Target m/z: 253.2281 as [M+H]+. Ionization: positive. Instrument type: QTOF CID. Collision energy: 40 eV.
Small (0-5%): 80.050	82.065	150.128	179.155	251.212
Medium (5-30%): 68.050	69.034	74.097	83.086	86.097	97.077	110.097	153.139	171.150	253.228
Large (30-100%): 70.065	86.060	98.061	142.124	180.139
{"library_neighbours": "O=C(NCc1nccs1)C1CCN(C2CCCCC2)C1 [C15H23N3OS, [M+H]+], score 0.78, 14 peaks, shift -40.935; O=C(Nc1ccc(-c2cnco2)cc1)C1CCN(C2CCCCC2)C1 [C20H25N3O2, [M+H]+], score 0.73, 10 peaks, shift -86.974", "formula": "C15H28N2O", "smiles": "CC(C)CNC(=O)C1CCN(C2CCCCC2)C1"}
